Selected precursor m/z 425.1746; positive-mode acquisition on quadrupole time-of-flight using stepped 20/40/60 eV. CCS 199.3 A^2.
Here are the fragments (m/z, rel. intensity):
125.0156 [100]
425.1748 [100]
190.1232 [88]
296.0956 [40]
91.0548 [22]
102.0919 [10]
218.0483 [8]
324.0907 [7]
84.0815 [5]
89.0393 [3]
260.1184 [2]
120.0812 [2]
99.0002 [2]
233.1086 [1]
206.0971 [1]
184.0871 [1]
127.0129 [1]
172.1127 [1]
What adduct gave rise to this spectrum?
[M+H]+
Deduce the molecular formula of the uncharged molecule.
C23H25ClN4O2
Which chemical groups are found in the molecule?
amide; alcohol; tertiary amine; benzene ring; piperidine; pyrazole; aryl chloride
Top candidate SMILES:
c1(Cn2cc(NC(=O)C(c3ccccc3)N3CCC(O)CC3)cn2)ccc(Cl)cc1
